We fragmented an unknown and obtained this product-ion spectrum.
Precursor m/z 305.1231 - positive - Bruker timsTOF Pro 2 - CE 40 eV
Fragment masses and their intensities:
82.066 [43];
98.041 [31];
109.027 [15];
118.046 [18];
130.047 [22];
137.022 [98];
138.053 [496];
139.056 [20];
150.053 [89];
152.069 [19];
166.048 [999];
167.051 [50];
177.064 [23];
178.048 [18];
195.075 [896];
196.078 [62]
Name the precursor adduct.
[M+H]+
Determine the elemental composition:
C12H15F3N4O2
Write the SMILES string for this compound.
NC(=O)C1CN(Cc2noc(C3CC3)n2)CC1C(F)(F)F
